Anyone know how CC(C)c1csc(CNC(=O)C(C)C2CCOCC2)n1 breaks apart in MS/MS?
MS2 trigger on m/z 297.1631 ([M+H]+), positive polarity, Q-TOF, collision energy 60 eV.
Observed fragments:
mz;relative abundance (%);assignment
77.039;21;C6H5+
79.054;21;C6H7+
83.049;100;C5H7O+
85.011;57;
97.065;41;C6H9O+
99.027;39;
100.035;16;
140.053;40;C7H10NS+
CCS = 170.5
